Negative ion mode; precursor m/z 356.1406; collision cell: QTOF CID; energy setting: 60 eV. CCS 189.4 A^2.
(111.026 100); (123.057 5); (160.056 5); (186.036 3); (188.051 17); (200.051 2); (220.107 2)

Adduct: [M-H]-
Formula: C19H20FN3O3
Precursor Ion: C19H19FN3O3-
Fragments: 188.051 C11H7FNO-; 160.056 C10H7FN-; 123.057 C6H7N2O-; 111.026 C6H4FO-
Groups: amide, benzene ring, pyridine, pyrrolidine, aryl fluoride
Smiles: CC(=O)N1CCCC1C(=O)NCc1ccnc(Oc2ccc(F)cc2)c1
